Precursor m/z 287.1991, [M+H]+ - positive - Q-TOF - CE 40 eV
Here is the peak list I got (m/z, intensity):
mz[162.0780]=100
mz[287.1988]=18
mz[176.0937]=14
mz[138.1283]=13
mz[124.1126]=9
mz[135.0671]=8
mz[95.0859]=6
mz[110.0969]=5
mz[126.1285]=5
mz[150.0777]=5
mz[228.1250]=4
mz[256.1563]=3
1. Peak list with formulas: 176.0937 C8H10N5+, 162.0780 C7H8N5+, 138.1283 C9H16N+, 135.0671 C6H7N4+, 126.1285 C8H16N+, 124.1126 C8H14N+, 110.0969 C7H12N+, 95.0859 C7H11+
2. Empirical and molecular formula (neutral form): C15H22N6
3. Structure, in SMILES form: Cc1nc2ccc(N3CCC4(CCCN(C)C4)C3)nn2n1
